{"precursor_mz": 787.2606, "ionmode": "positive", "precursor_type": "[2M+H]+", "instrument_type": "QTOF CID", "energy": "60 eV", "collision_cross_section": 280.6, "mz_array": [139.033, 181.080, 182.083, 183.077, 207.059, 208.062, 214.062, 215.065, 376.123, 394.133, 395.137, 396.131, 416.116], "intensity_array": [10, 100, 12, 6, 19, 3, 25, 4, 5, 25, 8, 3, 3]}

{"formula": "C20H19N5O2S", "rdbe": "14", "smiles": "CC(C)c1nn(C)c2sc(C(=O)Nc3cccc(Oc4cccnn4)c3)cc12"}
